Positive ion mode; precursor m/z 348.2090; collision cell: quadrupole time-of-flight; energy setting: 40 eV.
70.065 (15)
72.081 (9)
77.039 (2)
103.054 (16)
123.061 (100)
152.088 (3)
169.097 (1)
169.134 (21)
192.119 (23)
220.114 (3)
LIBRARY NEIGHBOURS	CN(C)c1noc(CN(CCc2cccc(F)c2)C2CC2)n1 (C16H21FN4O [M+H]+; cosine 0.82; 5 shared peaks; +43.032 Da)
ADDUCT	[M+H]+
NEUTRAL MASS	347.2009
CANDIDATE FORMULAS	C21H30ClNO (+0.4 ppm), C16H27F2N3O3 (-0.9 ppm), C19H26FN3O2 (+2.4 ppm); 28 CHNOPSFCl formulas within 10 ppm
FORMULA	C19H26FN3O2
PRECURSOR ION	C19H27FN3O2+
FRAGMENTS	220.114 C13H15FNO+; 192.119 C12H15FN+; 152.088 C9H11FN+; 123.061 C8H8F+; 103.054 C8H7+; 72.081 C4H10N+; 70.065 C4H8N+
DIAGNOSTIC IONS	77.039 = phenyl, 70.065 = pyrrolinium (proline/pyrrolidine immonium)
SMILES	O=C(CN(CCc1ccc(F)cc1)C1CC1)NCC(=O)N1CCCC1
